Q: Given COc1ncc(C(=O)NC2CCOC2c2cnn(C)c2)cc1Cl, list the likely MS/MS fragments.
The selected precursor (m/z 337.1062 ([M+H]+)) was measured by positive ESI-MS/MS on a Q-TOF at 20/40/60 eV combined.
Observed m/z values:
114.011 0.06;
126.983 0.06;
142.006 0.11;
150.103 0.16;
170.002 1.00;
255.054 0.12;
319.097 0.05;
337.107 0.10
CCS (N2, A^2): 187.4
